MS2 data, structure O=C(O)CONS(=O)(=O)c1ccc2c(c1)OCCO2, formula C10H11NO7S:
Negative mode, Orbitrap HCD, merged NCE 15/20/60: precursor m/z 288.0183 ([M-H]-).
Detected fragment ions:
78.9729:27[HNO2S-] 79.9808:32[H2NO2S-] 94.0294:160 122.0245:616 214.0183:999[C8H8NO4S-] 288.0197:33[C10H10NO7S-]
